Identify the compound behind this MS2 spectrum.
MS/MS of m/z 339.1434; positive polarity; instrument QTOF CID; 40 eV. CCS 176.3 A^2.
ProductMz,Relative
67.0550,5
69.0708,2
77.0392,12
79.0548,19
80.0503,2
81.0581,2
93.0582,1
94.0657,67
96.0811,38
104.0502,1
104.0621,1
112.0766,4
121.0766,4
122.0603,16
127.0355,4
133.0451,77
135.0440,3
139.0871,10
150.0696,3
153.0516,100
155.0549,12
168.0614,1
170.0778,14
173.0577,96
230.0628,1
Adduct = [M+H]+
Formula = C16H17F3N4O
Smiles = c1cc(C(F)(F)F)ccc1C(C)NC(=O)C1CCc2[nH]nnc2C1
